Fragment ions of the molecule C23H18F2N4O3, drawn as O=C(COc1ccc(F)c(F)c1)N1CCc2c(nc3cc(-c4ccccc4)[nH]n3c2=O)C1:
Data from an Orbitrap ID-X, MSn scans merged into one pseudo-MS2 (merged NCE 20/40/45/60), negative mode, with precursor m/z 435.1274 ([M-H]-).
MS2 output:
263.0933/1.00 = C15H11N4O-; 261.0780/0.34 = C15H9N4O-;
208.0766/0.28; 129.0156/0.17 = C6H3F2O-;
435.1272/0.14 = C23H17F2N4O3-; 235.0874/0.14 = C15H11N2O-;
207.0688/0.12; 232.0641/0.11 = C15H8N2O-;
233.0719/0.08 = C15H9N2O-; 89.0033/0.08 = C6HO-;
236.0827/0.05 = C14H10N3O-; 220.0641/0.05 = C14H8N2O-;
219.0563/0.04 = C14H7N2O-; 61.0083/0.03;
181.0532/0.03; 140.0506/0.03
